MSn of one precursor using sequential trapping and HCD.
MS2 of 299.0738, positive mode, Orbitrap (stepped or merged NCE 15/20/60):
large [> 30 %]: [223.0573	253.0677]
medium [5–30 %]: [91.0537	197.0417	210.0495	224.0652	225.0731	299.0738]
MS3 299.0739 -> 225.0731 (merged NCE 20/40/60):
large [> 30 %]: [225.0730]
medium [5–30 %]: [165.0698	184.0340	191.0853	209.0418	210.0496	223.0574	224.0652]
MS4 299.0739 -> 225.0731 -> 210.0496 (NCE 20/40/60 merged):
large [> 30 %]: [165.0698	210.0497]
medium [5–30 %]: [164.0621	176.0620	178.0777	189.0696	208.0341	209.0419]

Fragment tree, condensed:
C17H15O3S+ -(C2H2O3)-> C15H13S+ -(CH3)-> C14H10S+
{"adduct": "[M+H]+", "formula": "C17H14O3S", "smiles": "CC(C(=O)O)c1ccc2c(c1)CC(=O)c1ccccc1S2", "name": "zaltoprofen"}
